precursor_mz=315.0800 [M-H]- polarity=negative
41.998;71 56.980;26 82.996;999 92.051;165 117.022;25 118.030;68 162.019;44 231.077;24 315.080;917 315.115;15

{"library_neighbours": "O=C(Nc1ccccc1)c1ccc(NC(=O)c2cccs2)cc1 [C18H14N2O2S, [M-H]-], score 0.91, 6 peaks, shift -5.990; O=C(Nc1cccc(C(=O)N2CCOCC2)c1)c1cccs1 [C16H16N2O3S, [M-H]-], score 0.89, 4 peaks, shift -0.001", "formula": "C16H16N2O3S", "smiles": "c1(C(=O)N2CCOCC2)ccc(NC(=O)c2cccs2)cc1", "name": "N-[4-(4-morpholinylcarbonyl)phenyl]-2-thiophenecarboxamide", "instrument": "Orbitrap ID-X, MSn scans merged into one pseudo-MS2", "collision_energy": "merged NCE 20/40/45/60"}
